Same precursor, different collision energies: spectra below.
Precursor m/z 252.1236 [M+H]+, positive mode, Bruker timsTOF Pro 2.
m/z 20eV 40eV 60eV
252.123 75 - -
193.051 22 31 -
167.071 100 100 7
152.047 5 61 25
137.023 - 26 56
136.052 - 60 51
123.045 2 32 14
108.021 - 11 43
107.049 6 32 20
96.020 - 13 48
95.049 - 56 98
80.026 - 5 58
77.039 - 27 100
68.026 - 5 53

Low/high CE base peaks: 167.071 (C9H11O3+) / 77.039 (C6H5+).
FRAGMENTS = 193.051 C10H9O4+; 167.071 C9H11O3+; 137.023 C7H5O3+; 136.052 C8H8O2+; 123.045 C7H7O2+; 108.021 C6H4O2+; 107.049 C7H7O+; 95.049 C6H7O+
FORMULA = C13H17NO4
SMILES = c12cc(C(=O)NC(C)C)cc(OC)c1OCCO2
